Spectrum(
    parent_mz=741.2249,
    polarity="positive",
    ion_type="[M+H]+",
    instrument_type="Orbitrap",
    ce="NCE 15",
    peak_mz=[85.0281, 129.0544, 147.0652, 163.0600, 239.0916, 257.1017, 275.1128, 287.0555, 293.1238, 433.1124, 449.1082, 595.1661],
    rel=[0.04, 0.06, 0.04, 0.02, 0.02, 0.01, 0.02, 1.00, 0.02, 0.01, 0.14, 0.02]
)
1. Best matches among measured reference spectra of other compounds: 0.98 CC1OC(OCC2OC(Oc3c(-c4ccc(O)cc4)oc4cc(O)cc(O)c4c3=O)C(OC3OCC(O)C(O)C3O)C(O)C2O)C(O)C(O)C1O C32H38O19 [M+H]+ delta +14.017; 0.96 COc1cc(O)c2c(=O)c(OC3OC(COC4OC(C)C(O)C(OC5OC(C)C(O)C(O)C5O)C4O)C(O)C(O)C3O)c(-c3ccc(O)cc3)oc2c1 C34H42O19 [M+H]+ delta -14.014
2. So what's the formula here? C33H40O19
3. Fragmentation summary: 449.1082 C21H21O11+; 287.0555 C15H11O6+; 147.0652 C6H11O4+; 129.0544 C6H9O3+; 85.0281 C4H5O2+
4. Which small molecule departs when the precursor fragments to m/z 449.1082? C12H20O8
5. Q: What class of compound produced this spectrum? Flavonoids / Flavonoid glycosides
6. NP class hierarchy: Shikimates and Phenylpropanoids; Flavonoids; Flavonols
7. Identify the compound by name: Clitorin
8. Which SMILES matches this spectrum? C1(C)OC(OC2C(Oc3c(-c4ccc(O)cc4)oc4cc(O)cc(O)c4c3=O)OC(COC3OC(C)C(O)C(O)C3O)C(O)C2O)C(O)C(O)C1O
9. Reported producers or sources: Lysimachia nummularia, Lysimachia fortunei, Lysimachia christinae, Ginkgo biloba, among others
